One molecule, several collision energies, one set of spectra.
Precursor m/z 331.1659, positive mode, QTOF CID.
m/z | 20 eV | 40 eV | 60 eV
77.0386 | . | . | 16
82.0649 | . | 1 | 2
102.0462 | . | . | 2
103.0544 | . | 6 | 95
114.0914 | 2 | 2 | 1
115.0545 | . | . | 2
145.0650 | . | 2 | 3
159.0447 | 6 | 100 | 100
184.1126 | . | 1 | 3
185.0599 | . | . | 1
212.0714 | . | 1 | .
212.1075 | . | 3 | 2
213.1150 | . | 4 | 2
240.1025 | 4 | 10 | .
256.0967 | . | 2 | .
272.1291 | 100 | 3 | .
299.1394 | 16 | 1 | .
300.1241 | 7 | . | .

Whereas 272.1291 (C16H18NO3+) is the most intense fragment under gentle conditions, 159.0447 (C10H7O2+) prevails under harsh ones.
ADDUCT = [M+H]+
FRAGMENTS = 299.1394 C17H19N2O3+; 272.1291 C16H18NO3+; 159.0447 C10H7O2+; 103.0544 C8H7+; 77.0386 C6H5+
FORMULA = C18H22N2O4
SMILES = CNC(=O)C1(COC)CCCN1C(=O)c1cc2cccc(C)c2o1
